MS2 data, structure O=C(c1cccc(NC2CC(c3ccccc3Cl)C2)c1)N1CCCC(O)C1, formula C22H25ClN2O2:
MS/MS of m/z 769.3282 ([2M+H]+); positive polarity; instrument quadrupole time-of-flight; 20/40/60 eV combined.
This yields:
84.081 0.024 C5H10N+; 284.084 0.393 C17H15ClNO+; 367.158 0.025 C22H24ClN2O+; 385.169 1.000 C22H26ClN2O2+
Ion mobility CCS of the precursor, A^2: 266.8
